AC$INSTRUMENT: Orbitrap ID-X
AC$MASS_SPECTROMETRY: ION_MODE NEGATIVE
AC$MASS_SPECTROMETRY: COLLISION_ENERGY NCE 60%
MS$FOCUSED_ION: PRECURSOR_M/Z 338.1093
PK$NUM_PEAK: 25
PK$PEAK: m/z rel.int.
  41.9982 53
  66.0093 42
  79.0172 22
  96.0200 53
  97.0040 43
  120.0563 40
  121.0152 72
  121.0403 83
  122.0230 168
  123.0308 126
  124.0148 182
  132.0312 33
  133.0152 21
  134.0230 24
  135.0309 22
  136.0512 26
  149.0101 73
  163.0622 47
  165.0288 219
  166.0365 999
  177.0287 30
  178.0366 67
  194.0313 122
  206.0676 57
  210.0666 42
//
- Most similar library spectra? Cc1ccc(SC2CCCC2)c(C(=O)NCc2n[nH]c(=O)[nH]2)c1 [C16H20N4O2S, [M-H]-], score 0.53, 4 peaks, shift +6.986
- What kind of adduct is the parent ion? [M-H]-
- Formulas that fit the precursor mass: C12H21NO10 (+0.1 ppm), C16H22ClN3OS (-1.9 ppm), C9H19ClFN9S (+2.7 ppm), C11H19F2N5O3S (-3.2 ppm), C13H17N5O6 (-3.9 ppm); 31 CHNOPSFCl formulas within 5 ppm
- Top-ranked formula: C13H17N5O6
- Compound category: Nucleosides, nucleotides, and analogues / Purine nucleosides
- Groups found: alcohol; imidazole; pyrimidine
- Propose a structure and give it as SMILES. C=CCn1c(=O)n(C2OC(CO)C(O)C2O)c2[nH]c(N)nc(=O)c21
- Exam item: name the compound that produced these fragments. 2-amino-9-[(2R,3R,4S,5R)-3,4-dihydroxy-5-(hydroxymethyl)oxolan-2-yl]-6-hydroxy-7-prop-2-enylpurin-8-one
